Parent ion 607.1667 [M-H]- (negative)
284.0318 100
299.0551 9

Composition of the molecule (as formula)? C28H32O15. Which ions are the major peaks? 299.0551 C16H11O6-; 284.0318 C15H8O6-. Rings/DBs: 13. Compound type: Phenylpropanoids and polyketides > Flavonoids > Flavonoid glycosides. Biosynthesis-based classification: Shikimates and Phenylpropanoids / Flavonoids. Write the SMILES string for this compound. OC1C(O)C(C)OC(OCC2OC(Oc3cc(O)c4c(=O)cc(-c5ccc(OC)c(O)c5)oc4c3)C(O)C(O)C2O)C1O. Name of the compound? diosmin. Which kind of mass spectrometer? Orbitrap ID-X. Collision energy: NCE 60.
